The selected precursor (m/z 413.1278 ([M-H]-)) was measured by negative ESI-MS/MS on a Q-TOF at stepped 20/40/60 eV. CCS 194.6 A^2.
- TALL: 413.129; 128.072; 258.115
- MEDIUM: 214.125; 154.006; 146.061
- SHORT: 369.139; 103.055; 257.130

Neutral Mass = 414.1346
Formula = C22H23ClN2O4
Precursor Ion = C22H22ClN2O4-
Fragments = 258.115 C15H16NO3-, 214.125 C14H16NO-, 154.006 C7H5ClNO-, 146.061 C9H8NO-, 128.072 C6H10NO2-
Smiles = CC1(C(=O)O)CCN(C(=O)CC(NC(=O)c2ccccc2Cl)c2ccccc2)C1
